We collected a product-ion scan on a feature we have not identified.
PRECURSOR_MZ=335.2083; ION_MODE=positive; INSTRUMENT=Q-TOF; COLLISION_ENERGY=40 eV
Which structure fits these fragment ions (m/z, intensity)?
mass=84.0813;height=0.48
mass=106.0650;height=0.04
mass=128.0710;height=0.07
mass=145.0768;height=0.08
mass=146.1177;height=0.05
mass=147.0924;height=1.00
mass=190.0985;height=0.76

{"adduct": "[M+H]+", "formula": "C17H26N4O3", "smiles": "Cc1ncc2c(n1)CCC(NC(=O)N1CCCC(OCCO)C1)C2"}
